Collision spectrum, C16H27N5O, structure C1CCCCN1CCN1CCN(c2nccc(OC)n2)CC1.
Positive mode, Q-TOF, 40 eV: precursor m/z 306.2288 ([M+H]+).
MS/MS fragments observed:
221.1412 9 C11H17N4O+
192.1012 5 C9H12N4O+
178.0983 100 C9H12N3O+
152.0824 9 C7H10N3O+
150.0663 2 C7H8N3O+
112.1124 72 C7H14N+
